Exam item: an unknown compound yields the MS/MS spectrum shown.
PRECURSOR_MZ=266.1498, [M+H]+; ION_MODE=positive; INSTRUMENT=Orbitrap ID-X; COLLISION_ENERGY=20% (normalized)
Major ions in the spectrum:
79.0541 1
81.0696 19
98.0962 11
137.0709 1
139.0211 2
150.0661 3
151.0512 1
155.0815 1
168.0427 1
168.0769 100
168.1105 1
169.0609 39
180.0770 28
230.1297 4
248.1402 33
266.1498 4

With [M+H]+ as the ion type, we get M = 266.1498 - 1.0073 = 265.1425.
Accurate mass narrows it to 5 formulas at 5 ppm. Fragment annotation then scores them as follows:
C11H21F2N3S +0.4 ppm, 24%
C13H19N3O3 -0.4 ppm, 93%
C8H20ClN7O +2.8 ppm, 91%
C7H20N7O2P +3.4 ppm, 51%
C10H20FN3O4 -4.8 ppm, 21%
In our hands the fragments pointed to C13H19N3O3: -0.4 ppm, RDBE 6.
Main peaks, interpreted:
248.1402 C13H18N3O2+, loss of water (H2O)
180.0770 C8H10N3O2+, loss of C5H10O
168.0769 C7H10N3O2+, loss of C6H10O
98.0962 C6H12N+, loss of C7H8N2O3
81.0696 C6H9+, loss of C7H11N3O3
The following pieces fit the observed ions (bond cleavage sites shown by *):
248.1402 *C1CCCC1CNC(=O)c1c(C)c(C)n[nH]c1=O
180.0770 *CNC(=O)c1c(C)c(C)n[nH]c1=O
168.0769 *NC(=O)c1c(C)c(C)n[nH]c1=O
98.0962 *NCC1CCCC1*
So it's C1(CNC(=O)c2c(C)c(C)n[nH]c2=O)CCCC1O, which fits C13H19N3O3.
Stereochemistry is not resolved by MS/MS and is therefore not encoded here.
